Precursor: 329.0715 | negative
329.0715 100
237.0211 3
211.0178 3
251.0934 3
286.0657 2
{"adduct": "[M-H]-", "formula": "C15H14N4O3S", "precursor_ion": "C15H13N4O3S-", "name": "N-(4-{3-[(pyridin-3-yl)methyl]-1,2,4-oxadiazol-5-yl}phenyl)methanesulfonamide", "smiles": "CS(=O)(=O)Nc1ccc(-c2nc(Cc3cccnc3)no2)cc1", "instrument": "Orbitrap ID-X", "collision_energy": "NCE 20%"}
